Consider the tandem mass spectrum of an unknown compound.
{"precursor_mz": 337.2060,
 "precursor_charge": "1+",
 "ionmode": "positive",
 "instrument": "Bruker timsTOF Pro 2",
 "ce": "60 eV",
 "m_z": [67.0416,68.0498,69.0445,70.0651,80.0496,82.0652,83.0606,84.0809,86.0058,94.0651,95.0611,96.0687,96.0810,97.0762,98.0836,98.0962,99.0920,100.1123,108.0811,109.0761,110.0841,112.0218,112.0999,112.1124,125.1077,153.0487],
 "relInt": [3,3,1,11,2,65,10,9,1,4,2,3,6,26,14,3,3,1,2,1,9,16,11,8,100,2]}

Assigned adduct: [M+H]+. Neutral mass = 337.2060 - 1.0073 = 336.1987 Da.
Searched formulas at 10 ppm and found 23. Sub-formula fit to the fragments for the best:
C17H28N4OS +1.0 ppm, 93%
C14H29FN4O2S -2.4 ppm, 92%
C15H33N2O2PS -3.9 ppm, 92%
C10H25FN10S +5.6 ppm, 93%
In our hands C17H28N4OS and C10H25FN10S covered the product ions equally; we went with C17H28N4OS (+1.0 ppm, RDBE 6).
Assigned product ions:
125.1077 C7H13N2+, loss of C10H16N2OS
112.0218 C5H6NS+, loss of C12H23N3O
98.0836 C5H10N2+, loss of C12H19N2OS
97.0762 C5H9N2+, loss of C12H20N2OS
82.0652 C5H8N+, loss of C12H21N3OS
Rough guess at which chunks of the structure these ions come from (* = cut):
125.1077 *CN1CCN(C(*)C)CC1
112.0218 *C(C)c1nccs1
98.0836 *CN1CCN(*)CC1
97.0762 *CN1CCN(*)CC1
We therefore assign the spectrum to CC(c1nccs1)N1CCN(CC(=O)N2CCCCC2C)CC1, a compound of formula C17H28N4OS.
Stereochemical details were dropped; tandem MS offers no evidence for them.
